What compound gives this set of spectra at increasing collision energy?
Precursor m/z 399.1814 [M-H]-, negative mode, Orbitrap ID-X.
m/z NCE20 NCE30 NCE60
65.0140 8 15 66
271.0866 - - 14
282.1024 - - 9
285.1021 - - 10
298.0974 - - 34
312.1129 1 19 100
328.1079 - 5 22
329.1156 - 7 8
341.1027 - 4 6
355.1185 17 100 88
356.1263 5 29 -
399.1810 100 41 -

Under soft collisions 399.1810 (C24H23N4O2-) leads; under hard collisions 312.1129 (C20H14N3O-) leads.
{"fragments": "356.1263 C21H16N4O2-; 355.1185 C21H15N4O2-; 328.1079 C20H14N3O2-; 312.1129 C20H14N3O-; 271.0866 C18H11N2O-; 65.0140 C3HN2-", "formula": "C24H24N4O2", "smiles": "Cc1[nH]nc2c1C(c1cc(CO)cc(-c3ccccc3)c1)(C(C)C)C(C#N)=C(N)O2", "name": "SHIN1"}
